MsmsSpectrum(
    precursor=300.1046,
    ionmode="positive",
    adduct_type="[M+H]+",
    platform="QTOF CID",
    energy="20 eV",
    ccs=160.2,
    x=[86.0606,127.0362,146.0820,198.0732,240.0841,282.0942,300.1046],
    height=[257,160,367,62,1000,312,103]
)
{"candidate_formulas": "C14H15F2NO4 (+1.4 ppm), C9H18FN3O5S (+7.4 ppm), C11H19F2NO4S (-9.9 ppm); 39 CHNOPSFCl formulas within 10 ppm", "formula": "C14H15F2NO4", "smiles": "O=C(O)CC1COCCN1C(=O)Cc1cccc(F)c1F"}
